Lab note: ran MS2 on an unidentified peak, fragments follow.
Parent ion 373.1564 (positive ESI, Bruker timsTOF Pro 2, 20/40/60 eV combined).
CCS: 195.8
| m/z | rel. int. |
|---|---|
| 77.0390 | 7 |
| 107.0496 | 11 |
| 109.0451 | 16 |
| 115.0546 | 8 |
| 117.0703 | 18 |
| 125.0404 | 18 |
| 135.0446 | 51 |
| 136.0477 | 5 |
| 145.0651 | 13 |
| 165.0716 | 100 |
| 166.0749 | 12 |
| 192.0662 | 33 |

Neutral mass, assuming [M+H]+: 373.1564 - 1.0073 = 372.1491 Da.
Taking C20H21FN2O4 from the 97 candidates at 10 ppm (+1.6 ppm error, RDBE 11).
Interpreting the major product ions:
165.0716 C10H10FO+, loss of C10H12N2O3
145.0651 C10H9O+, loss of C10H13FN2O3
125.0404 C7H6FO+, loss of C13H16N2O3
117.0703 C9H9+, loss of C11H13FN2O4
115.0546 C9H7+, loss of C11H15FN2O4
109.0451 C7H6F+, loss of C13H16N2O4; fluorobenzyl
107.0496 C7H7O+, loss of C13H15FN2O3
77.0390 C6H5+, loss of C14H17FN2O4; phenyl
Likely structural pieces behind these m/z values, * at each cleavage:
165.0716 *C1CCCOc2c(F)cccc21
145.0651 *c1cccc2c1OCCCC2*
125.0404 *COc1c(*)cccc1F
107.0496 *c1cccc(OC)c1
The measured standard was N-(9-fluoro-2,3,4,5-tetrahydro-1-benzoxepin-5-yl)-2-[(3-methoxyphenyl)formamido]acetamide (C20H21FN2O4), SMILES O=C(CNC(=O)c1cccc(OC)c1)NC1CCCOc2c(F)cccc21.
